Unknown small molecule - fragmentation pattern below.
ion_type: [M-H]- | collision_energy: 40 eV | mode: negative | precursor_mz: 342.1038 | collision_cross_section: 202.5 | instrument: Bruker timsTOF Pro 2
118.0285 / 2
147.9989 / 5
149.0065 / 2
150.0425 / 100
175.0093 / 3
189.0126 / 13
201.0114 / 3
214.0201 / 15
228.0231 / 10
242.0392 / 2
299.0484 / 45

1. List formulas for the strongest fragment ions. 299.0484 C13H9N5O2S-; 189.0126 C9H5N2OS-
2. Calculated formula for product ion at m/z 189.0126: C9H5N2OS-
3. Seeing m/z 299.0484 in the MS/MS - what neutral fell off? C3H7
4. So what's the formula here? C16H17N5O2S
5. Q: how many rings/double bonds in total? 11
6. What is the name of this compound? 1-methyl-N-{4-[4-(propan-2-yloxy)phenyl]-1,3-thiazol-2-yl}-1H-1,2,3-triazole-5-carboxamide
7. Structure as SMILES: CC(C)Oc1ccc(-c2csc(NC(=O)c3cnnn3C)n2)cc1
